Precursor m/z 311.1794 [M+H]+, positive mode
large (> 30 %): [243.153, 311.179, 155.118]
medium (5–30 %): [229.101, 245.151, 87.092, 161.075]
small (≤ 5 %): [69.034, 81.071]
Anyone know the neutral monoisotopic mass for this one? 310.1715
Formula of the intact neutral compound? C16H26N2O2S
Can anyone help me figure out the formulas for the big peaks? 243.153 C12H23N2OS+; 229.101 C10H17N2O2S+; 161.075 C6H13N2OS+; 155.118 C8H15N2O+; 87.092 C4H11N2+
Any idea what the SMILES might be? O=C(CSCC1CCCC1)N1CCN(C(=O)C2CC2)CC1
Which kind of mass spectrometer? Bruker timsTOF Pro 2
Which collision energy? 20 eV
CCS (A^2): 180.7
